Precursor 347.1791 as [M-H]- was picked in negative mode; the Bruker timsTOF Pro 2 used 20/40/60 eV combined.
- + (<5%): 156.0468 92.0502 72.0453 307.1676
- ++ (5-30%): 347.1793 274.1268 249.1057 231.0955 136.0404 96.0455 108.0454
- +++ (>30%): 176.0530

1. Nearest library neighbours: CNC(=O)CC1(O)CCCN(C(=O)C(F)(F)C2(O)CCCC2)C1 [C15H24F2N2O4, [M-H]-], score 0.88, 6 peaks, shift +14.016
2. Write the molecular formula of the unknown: C16H26F2N2O4
3. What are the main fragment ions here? 274.1268 C13H18F2NO3-; 249.1057 C10H15F2N2O3-; 231.0955 C10H13F2N2O2-; 176.0530 C7H8F2NO2-; 136.0404 C7H6NO2-
4. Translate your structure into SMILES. N1(C(=O)C(F)(F)C2(O)CCCCC2)CCCC(O)(CC(=O)NC)C1
